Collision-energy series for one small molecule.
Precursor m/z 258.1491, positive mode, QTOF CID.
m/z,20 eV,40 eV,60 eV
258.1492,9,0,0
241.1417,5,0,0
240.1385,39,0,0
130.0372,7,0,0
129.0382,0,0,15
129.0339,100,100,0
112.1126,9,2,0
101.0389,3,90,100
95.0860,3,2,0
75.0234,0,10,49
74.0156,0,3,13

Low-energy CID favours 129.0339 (C9H5O+), whereas high-energy CID favours 101.0389 (C8H5+).
Which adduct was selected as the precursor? [M+H]+. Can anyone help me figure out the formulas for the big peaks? 240.1385 C16H18NO+; 129.0339 C9H5O+; 101.0389 C8H5+; 75.0234 C6H3+; 74.0156 C6H2+. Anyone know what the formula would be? C16H19NO2. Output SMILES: C#Cc1ccc(C(=O)N2CCCC2C(O)CC)cc1. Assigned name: 1-[(2R)-1-(4-ethynylbenzoyl)pyrrolidin-2-yl]propan-1-ol.
